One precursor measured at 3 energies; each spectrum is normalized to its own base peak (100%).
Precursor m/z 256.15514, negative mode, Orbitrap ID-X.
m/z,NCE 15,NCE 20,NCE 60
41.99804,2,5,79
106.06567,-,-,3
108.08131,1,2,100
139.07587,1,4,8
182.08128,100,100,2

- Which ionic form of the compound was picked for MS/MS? [M-H]-
- Major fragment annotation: 108.08131 C7H10N-; 41.99804 CNO-
- Candidate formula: C13H23NO4
- SMILES: CC(C)(C)OC(=O)NC(CC1CCCC1)C(=O)O
